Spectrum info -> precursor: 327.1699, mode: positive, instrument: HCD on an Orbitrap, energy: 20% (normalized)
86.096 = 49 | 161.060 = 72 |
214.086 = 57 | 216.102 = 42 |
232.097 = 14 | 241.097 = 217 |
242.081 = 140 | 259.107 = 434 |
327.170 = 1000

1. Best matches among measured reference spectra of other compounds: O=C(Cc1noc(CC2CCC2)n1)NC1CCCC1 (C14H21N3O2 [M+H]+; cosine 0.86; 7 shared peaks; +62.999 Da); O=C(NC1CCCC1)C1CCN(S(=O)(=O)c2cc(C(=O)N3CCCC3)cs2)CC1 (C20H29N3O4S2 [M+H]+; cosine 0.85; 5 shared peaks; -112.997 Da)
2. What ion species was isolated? [M+H]+
3. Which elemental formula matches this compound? C19H22N2O3
4. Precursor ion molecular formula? C19H23N2O3+
5. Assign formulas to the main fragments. 259.107 C14H15N2O3+, 242.081 C14H12NO3+, 241.097 C14H13N2O2+, 216.102 C13H14NO2+, 214.086 C13H12NO2+, 86.096 C5H12N+
6. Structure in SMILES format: CC1Cc2cc(-c3cc(CC(=O)NC4CCCC4)no3)ccc2O1
